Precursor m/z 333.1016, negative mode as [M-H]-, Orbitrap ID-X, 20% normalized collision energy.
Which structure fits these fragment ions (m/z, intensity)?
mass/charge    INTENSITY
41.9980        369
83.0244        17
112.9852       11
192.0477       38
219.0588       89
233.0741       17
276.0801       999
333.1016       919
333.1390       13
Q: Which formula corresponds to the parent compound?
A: C15H18N4O3S
Q: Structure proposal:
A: CNC(=O)NC(=O)Cn1cnc2sc3c(c2c1=O)CCCCC3
